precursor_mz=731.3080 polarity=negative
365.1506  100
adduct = [2M-H]-
neutral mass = 366.1580
formula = C21H22N2O4
rdbe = 12
instrument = Bruker timsTOF Pro 2
collision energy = 20 eV
ccs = 266.1
